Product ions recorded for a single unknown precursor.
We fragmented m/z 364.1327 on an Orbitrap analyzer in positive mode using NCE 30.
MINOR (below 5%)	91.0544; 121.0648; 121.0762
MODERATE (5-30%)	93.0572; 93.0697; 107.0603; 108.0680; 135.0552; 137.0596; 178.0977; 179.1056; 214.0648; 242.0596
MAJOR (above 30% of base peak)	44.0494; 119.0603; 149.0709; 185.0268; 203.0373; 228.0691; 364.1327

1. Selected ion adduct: [M+H]+
2. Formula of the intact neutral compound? C17H21N3O4S
3. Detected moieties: amide, methoxy, sulfonamide, benzene ring, pyridine
4. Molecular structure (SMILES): COc1ccc(C)cc1S(=O)(=O)N(C)CC(=O)NCc1ccncc1
